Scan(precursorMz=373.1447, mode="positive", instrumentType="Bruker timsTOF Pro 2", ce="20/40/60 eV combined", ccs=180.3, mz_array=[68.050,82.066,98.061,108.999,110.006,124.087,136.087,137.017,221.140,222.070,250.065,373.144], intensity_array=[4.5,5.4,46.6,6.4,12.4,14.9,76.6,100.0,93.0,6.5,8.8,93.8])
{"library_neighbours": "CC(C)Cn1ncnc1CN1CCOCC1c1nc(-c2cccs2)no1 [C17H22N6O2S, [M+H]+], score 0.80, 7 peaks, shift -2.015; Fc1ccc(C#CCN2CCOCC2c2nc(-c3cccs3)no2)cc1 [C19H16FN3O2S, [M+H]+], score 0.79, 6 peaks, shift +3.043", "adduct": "[M+H]+", "formula": "C17H20N6O2S", "precursor_ion": "C17H21N6O2S+", "fragments": "250.065 C11H12N3O2S+; 222.070 C10H12N3OS+; 221.140 C11H17N4O+; 137.017 C6H5N2S+; 136.087 C7H10N3+; 124.087 C6H10N3+; 98.061 C5H8NO+; 82.066 C5H8N+", "smiles": "Cn1c(CN2CCOCC2c2nc(-c3cccs3)no2)nnc1C1CC1", "name": "4-[(5-cyclopropyl-4-methyl-4H-1,2,4-triazol-3-yl)methyl]-3-[3-(thiophen-2-yl)-1,2,4-oxadiazol-5-yl]morpholine"}
